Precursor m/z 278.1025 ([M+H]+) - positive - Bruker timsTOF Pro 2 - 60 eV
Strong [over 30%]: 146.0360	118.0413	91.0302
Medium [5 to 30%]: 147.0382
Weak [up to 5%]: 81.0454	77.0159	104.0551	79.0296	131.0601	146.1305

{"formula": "C15H11N5O", "smiles": "c12cc[nH]c1cccc2NC(=O)c1cnn2cccnc12"}
